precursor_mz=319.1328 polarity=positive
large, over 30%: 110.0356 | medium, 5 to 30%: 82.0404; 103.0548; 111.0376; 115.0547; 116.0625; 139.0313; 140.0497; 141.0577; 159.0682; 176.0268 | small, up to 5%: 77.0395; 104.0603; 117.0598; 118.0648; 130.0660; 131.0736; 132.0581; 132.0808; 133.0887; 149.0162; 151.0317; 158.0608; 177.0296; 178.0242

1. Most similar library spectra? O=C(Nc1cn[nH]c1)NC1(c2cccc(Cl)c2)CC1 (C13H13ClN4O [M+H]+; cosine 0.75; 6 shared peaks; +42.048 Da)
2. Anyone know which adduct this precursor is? [M+H]+
3. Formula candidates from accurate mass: C16H19ClN4O (+2.5 ppm), C11H25ClFN2O3P (-6.3 ppm), C11H21F3N2O3S (+9.5 ppm); 55 CHNOPSFCl formulas within 10 ppm
4. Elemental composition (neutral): C16H19ClN4O
5. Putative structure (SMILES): CC(C)n1cc(NC(=O)N2CCc3ccc(Cl)cc3C2)cn1
6. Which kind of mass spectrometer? Bruker timsTOF Pro 2
7. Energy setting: 60 eV
8. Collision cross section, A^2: 185.8
